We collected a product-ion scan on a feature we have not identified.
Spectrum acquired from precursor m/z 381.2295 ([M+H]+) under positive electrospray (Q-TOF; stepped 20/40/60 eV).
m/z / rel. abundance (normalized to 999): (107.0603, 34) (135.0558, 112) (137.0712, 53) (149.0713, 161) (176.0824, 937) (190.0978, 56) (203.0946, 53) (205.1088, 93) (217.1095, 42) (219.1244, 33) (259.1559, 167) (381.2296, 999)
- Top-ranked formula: C22H28N4O2
- Which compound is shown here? 2-{[4-(2,5-dimethylphenoxy)piperidin-1-yl]methyl}-5,6-dimethylfuro[2,3-d]pyrimidin-4-amine
- Structure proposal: Cc1ccc(C)c(OC2CCN(Cc3nc(N)c4c(C)c(C)oc4n3)CC2)c1
